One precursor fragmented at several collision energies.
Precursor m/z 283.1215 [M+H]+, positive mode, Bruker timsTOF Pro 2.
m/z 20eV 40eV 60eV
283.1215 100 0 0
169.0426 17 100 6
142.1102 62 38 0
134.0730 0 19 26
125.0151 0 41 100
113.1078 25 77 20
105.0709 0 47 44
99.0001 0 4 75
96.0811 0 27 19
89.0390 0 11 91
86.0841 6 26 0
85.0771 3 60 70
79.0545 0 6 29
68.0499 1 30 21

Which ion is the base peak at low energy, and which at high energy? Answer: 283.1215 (C14H20ClN2O2+) and 125.0151 (C7H6Cl+), respectively.
Label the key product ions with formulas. 169.0426 C9H10ClO+; 142.1102 C7H14N2O+; 125.0151 C7H6Cl+; 113.1078 C6H13N2+; 105.0709 C8H9+; 99.0001 C5H4Cl+; 96.0811 C6H10N+; 89.0390 C7H5+
Formula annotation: C14H19ClN2O2
Identify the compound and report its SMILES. Cc1ccc(Cl)c(OC(C)C(=O)N2CCC(N)C2)c1
